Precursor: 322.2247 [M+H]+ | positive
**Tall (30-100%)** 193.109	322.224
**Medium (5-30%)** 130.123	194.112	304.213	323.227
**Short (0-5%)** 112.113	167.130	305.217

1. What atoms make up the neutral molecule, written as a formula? C16H27N5O2
2. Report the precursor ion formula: C16H28N5O2+
3. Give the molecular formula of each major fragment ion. 304.213 C16H26N5O+; 193.109 C9H13N4O+; 130.123 C7H16NO+; 112.113 C7H14N+
4. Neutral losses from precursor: H2O (water) to 304.213
5. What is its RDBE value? 6
6. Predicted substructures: alcohol, urea, pyrrolidine, pyrimidine
7. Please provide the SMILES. Cc1cc(CNC(=O)N2CCCC2C(C)(C)O)nc(N(C)C)n1
8. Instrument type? Bruker timsTOF Pro 2
9. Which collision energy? 20 eV
10. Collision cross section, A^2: 179.5
